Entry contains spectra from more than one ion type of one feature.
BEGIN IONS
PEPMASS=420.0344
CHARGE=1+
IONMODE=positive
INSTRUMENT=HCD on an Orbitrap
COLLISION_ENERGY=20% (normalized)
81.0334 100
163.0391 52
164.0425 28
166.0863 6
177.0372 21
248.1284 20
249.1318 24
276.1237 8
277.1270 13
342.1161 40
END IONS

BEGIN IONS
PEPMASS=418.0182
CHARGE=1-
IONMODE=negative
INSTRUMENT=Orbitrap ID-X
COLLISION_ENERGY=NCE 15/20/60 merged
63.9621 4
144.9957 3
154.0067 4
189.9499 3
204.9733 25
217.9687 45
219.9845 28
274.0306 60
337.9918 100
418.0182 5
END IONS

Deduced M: 419.0271 from 420.0344 as [M+H]+, 419.0255 from 418.0182 as [M-H]-.
FORMULA: C16H18ClNO6S2
FRAGMENTS: from the [M-H]- precursor, 337.9918 C11H13ClNO5S2-, 274.0306 C11H13ClNO3S-, 219.9845 C7H7ClNO3S-, 217.9687 C7H5ClNO3S-, 204.9733 C7H6ClO3S-
SMILES: o1cccc1CS(=O)(=O)C1CCN(S(=O)(=O)c2ccc(OC)c(Cl)c2)C1
